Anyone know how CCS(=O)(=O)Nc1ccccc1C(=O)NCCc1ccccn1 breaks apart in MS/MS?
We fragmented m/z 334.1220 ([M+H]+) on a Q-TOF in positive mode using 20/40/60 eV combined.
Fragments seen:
# S (over 30%)
334.123,165.996,106.066
# M (5 to 30%)
212.038,123.092,121.077,119.037
Collision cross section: 169.5
